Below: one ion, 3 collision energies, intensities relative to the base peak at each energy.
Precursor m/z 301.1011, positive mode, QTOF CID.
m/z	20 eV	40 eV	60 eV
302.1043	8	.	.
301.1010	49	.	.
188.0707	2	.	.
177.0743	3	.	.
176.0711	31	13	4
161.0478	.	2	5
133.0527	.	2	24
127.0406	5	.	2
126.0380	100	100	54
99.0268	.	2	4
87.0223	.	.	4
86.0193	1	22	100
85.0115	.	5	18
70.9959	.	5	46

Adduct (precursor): [M+H]+
Assign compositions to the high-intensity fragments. 176.0711 C10H10NO2+; 133.0527 C8H7NO+; 126.0380 C6H8NS+
Molecular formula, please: C16H16N2O2S
Identify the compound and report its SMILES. COc1ccc2c(OCc3nc(C)c(C)s3)ccnc2c1
